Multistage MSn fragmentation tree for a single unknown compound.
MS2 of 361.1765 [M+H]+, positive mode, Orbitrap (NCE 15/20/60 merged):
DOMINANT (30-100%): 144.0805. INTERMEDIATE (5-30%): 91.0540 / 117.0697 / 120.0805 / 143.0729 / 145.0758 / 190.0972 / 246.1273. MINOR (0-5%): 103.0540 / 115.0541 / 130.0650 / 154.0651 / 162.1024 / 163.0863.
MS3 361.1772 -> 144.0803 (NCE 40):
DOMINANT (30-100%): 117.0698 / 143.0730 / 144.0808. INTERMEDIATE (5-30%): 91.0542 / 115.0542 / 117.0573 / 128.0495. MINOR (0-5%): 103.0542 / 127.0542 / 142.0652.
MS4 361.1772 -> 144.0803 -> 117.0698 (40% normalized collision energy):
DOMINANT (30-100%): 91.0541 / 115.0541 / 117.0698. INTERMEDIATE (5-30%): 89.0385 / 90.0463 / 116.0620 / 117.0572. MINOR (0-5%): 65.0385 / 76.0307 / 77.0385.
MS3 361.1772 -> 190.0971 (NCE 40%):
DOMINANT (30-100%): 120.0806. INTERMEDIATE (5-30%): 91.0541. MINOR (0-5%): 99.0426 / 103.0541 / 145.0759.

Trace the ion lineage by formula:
C20H21N6O+ -(C10H11N5O)-> C10H10N+ -(CHN)-> C9H9+
- Which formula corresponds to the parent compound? C20H20N6O
- Can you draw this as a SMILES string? O=C(NCCc1c[nH]c2ccccc12)C(Cn1cnnn1)c1ccccc1
